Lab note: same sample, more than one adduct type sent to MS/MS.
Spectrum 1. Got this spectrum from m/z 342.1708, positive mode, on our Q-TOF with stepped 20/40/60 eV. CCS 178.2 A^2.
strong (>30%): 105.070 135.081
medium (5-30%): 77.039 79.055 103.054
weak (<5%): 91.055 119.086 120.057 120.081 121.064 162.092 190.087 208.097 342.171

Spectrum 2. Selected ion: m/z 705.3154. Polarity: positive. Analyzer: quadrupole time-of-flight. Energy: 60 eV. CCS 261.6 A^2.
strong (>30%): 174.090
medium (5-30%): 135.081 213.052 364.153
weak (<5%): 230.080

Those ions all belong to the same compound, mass 341.1635 from 342.1708 as [M+H]+, 341.1631 from 705.3154 as [2M+Na]+.
Formula	C20H23NO4
Fragments	from the [2M+Na]+ precursor, 364.153 C20H23NNaO4+; 230.080 C13H12NO3+; 213.052 C11H10NaO3+; 174.090 C9H13NNaO+; 135.081 C9H11O+
Smiles	COc1ccccc1C(C)NC(=O)CC(C)(C(=O)O)c1ccccc1
